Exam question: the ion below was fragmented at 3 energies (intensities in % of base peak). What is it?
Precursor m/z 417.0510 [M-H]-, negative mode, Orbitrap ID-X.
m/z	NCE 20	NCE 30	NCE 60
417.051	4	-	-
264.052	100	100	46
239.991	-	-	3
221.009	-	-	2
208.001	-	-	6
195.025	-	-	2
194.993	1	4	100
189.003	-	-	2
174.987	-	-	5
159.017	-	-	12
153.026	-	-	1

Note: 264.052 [C10H10ClF3N3-] is the top peak at low CE, replaced by 194.993 [C6H3ClF3N2-] once the energy is high.
{"fragments": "264.052 C10H10ClF3N3-, 194.993 C6H3ClF3N2-, 159.017 C6H2F3N2-", "formula": "C17H15Cl2F3N4O", "name": "4-[3-CHLORO-5-(TRIFLUOROMETHYL)PYRIDIN-2-YL]-N-(3-CHLOROPHENYL)PIPERAZINE-1-CARBOXAMIDE", "smiles": "O=C(Nc1cccc(Cl)c1)N1CCN(c2ncc(C(F)(F)F)cc2Cl)CC1"}
